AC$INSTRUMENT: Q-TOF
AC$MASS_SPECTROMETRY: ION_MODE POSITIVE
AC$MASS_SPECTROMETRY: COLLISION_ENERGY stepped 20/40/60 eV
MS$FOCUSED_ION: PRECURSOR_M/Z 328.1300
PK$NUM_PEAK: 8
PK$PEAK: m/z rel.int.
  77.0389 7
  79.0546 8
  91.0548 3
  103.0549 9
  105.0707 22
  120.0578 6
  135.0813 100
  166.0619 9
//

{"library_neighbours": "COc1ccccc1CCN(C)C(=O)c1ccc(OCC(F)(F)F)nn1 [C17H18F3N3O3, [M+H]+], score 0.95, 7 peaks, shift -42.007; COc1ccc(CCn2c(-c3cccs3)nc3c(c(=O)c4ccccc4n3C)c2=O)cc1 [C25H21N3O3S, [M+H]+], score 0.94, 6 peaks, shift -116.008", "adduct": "[M+H]+", "formula": "C17H17N3O4", "precursor_ion": "C17H18N3O4+", "diagnostic_ions": "91.0548 = benzyl/tropylium, 77.0389 = phenyl", "smiles": "COc1ccc(C(C)C(=O)NCc2noc(-c3ccco3)n2)cc1"}
